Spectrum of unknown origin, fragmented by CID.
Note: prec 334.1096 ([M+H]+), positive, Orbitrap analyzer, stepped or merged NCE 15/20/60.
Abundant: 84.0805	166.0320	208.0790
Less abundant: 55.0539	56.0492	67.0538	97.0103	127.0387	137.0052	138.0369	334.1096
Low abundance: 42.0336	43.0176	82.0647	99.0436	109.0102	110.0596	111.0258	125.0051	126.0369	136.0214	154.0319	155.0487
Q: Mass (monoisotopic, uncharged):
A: 333.1035
Q: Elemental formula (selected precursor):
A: C17H20NO4S+
Q: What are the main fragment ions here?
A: 208.0790 C11H14NOS+; 166.0320 C8H8NOS+; 84.0805 C5H10N+
Q: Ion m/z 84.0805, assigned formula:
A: C5H10N+
Q: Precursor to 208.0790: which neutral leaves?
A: C6H6O3
Q: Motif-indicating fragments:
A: 84.0805 = tetrahydropyridinium (piperidine type)
Q: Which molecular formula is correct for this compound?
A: C17H19NO4S
Q: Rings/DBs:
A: 9
Q: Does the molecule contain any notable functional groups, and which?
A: amide; piperidine; thiophene
Q: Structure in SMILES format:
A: Cc1cc(OC2CCN(C(=O)Cc3ccsc3)CC2)cc(=O)o1
